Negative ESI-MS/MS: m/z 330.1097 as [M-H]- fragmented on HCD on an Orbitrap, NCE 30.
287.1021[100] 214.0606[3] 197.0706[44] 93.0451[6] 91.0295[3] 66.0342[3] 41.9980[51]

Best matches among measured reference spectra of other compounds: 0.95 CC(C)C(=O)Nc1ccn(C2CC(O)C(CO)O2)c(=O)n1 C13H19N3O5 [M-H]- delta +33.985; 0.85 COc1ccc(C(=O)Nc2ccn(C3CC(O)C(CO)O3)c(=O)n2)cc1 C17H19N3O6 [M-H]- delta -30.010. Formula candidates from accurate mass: C16H17N3O5 (+0.5 ppm), C11H20F3N3O3S (-2.3 ppm), C17H18FN3OS (+4.6 ppm); 27 CHNOPSFCl formulas within 5 ppm. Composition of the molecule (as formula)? C16H17N3O5. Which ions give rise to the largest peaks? 41.9980 CNO-. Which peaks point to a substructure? 41.9980 = cyanate. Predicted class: Pyrimidine nucleosides / Pyrimidine 2-deoxyribonucleosides. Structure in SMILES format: O=C(Nc1ccn(C2CC(O)C(CO)O2)c(=O)n1)c1ccccc1. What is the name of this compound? N4-Benzoyl-2'-deoxycytidine.
